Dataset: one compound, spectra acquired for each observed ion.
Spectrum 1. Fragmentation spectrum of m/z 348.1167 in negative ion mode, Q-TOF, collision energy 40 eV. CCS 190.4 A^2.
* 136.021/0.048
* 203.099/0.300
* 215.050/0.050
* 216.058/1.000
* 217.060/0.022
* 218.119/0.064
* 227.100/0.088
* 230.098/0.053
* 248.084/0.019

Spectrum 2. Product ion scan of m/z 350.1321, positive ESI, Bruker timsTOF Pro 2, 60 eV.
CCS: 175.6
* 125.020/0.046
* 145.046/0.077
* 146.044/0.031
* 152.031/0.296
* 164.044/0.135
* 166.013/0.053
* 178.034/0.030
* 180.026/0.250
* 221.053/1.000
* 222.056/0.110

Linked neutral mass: 349.1240 from 348.1167 as [M-H]-; 349.1248 from 350.1321 as [M+H]+
1. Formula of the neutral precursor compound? C17H17F2N3O3
2. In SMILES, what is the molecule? Cn1cc(C(=O)N2CCCC(C(=O)O)C2)c(-c2ccc(F)cc2F)n1
